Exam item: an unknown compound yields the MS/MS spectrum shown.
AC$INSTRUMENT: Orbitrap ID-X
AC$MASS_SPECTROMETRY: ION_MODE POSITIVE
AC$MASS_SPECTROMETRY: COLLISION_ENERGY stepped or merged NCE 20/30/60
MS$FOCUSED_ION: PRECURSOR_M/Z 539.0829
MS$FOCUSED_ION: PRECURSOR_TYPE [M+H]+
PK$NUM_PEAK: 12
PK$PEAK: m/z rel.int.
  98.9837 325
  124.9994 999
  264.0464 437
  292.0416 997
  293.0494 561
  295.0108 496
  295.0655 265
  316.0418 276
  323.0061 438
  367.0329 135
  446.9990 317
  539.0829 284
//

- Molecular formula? C21H23N4O7PS2
- Which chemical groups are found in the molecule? aniline nitrogen, phosphate, benzene ring, thiazole, pyrimidine
- Output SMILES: CC(C)(C)S(=O)(=O)c1cc2c(Nc3ccc4scnc4c3)ncnc2cc1OCCOP(=O)(O)O
